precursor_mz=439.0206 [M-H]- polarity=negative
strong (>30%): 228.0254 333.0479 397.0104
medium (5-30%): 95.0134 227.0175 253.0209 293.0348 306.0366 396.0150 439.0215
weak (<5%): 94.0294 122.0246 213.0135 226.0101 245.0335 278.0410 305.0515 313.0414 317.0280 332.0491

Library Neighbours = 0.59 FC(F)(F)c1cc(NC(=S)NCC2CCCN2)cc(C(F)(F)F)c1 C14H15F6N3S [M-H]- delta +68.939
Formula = C16H10F6N2O4S
Name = N-[3,5-bis(trifluoromethyl)phenyl]-3-oxo-3,4-dihydro-2H-1,4-benzoxazine-6-sulfonamide
Smiles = O=C1COc2ccc(S(=O)(=O)Nc3cc(C(F)(F)F)cc(C(F)(F)F)c3)cc2N1
Instrument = Orbitrap ID-X
Collision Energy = NCE 60%
